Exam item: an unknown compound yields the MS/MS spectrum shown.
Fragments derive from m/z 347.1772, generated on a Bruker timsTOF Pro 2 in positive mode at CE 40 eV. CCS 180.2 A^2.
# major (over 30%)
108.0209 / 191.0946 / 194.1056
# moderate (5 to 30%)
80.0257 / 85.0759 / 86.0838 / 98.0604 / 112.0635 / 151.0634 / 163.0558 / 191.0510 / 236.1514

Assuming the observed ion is [M+H]+, M is 347.1772 - 1.0073 = 346.1699 Da.
formula_candidates=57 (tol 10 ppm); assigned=C19H23FN2O3; error=+1.9 ppm; rdbe=9
MS2 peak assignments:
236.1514 C13H20N2O2+, loss of C6H4FO
191.0946 C11H13NO2+, loss of C8H11FNO
191.0510 C11H8FO2+, loss of C8H16N2O
163.0558 C10H8FO+, loss of C9H16N2O2
112.0635 C5H8N2O+, loss of C14H16FO2
108.0209 C6H4O2+, loss of C13H20FN2O
86.0838 C4H10N2+, loss of C15H14FO3
85.0759 C4H9N2+, loss of C15H15FO3
80.0257 C5H4O+, loss of C14H20FN2O2
Each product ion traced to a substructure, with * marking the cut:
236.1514 *Cc1ccc(C(=O)N2CC(C)C(N(C)C)C2)o1
191.0946 *Cc1ccc(C(=O)N2CC(*)C(C)C2)o1
191.0510 *c1ccc(COc2ccccc2F)o1
108.0209 *Cc1ccc(C(*)=O)o1
Best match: 1-{5-[(2-fluorophenoxy)methyl]furan-2-carbonyl}-N,N,4-trimethylpyrrolidin-3-amine (C19H23FN2O3), SMILES CC1CN(C(=O)c2ccc(COc3ccccc3F)o2)CC1N(C)C
